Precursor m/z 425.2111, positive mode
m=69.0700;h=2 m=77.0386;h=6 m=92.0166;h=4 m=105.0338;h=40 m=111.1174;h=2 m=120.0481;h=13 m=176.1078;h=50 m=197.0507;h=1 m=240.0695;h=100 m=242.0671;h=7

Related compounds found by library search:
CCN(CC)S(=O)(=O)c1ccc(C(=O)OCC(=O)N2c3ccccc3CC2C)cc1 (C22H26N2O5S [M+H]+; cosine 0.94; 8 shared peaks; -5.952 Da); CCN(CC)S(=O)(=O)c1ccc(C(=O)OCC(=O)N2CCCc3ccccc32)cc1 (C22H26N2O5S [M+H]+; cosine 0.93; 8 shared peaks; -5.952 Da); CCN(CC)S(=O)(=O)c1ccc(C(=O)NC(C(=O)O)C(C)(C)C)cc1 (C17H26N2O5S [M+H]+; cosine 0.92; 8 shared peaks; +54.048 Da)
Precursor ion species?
[M+H]+
Formula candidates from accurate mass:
C21H32N2O5S (+1.5 ppm), C23H30F2O5 (-5.4 ppm), C12H31F3N8OS2 (+5.6 ppm); 124 CHNOPSFCl formulas within 10 ppm
Neutral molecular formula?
C21H32N2O5S
What's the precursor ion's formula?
C21H33N2O5S+
Identify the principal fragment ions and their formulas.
240.0695 C11H14NO3S+; 176.1078 C11H14NO+; 120.0481 C4H10NOS+; 105.0338 C7H5O+; 92.0166 C2H6NOS+; 77.0386 C6H5+
Are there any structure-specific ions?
105.0338 = benzoyl; 77.0386 = phenyl
Structure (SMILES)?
CCN(CC)S(=O)(=O)c1ccc(C(=O)OCC(=O)NC2CCCC(C)C2C)cc1
Instrument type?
Bruker timsTOF Pro 2
Collision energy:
40 eV
CCS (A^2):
217.3
